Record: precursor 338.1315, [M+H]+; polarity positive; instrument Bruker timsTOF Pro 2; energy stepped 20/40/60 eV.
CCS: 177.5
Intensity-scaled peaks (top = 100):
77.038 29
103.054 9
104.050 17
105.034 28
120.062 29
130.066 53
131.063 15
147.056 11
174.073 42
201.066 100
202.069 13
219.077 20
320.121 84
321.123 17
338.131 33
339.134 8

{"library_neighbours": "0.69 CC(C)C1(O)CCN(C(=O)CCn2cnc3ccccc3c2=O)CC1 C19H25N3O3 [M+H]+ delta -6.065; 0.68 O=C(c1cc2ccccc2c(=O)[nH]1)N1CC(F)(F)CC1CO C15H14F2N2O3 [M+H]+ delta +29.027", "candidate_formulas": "C16H17F2N3O3 (+1.3 ppm), C14H22F2NO4P (-3.6 ppm), C15H25Cl2NO3 (+9.1 ppm), C8H18F3N5O6 (+9.8 ppm); 61 CHNOPSFCl formulas within 10 ppm", "formula": "C16H17F2N3O3", "fragments": "320.121 C16H16F2N3O2+; 201.066 C11H9N2O2+; 174.073 C8H10F2NO+; 147.056 C8H7N2O+; 120.062 C5H8F2N+; 104.050 C4H7FNO+; 77.038 C6H5+", "diagnostic_ions": "77.038 = phenyl", "smiles": "O=C(CCc1nnc(-c2ccccc2)o1)N1CC(F)(F)CC1CO"}
